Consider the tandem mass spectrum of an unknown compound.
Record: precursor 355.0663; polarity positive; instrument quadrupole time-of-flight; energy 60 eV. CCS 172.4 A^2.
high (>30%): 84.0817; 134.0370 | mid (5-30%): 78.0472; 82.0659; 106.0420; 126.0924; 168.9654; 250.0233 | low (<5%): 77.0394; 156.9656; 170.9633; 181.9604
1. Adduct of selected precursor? [M+H]+
2. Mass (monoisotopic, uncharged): 354.0579
3. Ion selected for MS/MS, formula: C15H20BrN2O3+
4. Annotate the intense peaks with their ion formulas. 250.0233 C12H13BrN+, 168.9654 C7H6Br+, 134.0370 C8H6O2+, 126.0924 C7H12NO+, 106.0420 C7H6O+, 84.0817 C5H10N+, 82.0659 C5H8N+, 78.0472 C6H6+
5. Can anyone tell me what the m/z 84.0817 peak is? C5H10N+
6. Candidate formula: C15H19BrN2O3
7. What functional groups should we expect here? carboxylic acid, amide, tertiary amine, benzene ring, piperidine, aryl bromide
8. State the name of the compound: 2-(3-bromophenyl)-2-(3-acetamidopiperidin-1-yl)acetic acid
9. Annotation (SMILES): OC(=O)C(c1cccc(Br)c1)N1CCCC(NC(C)=O)C1
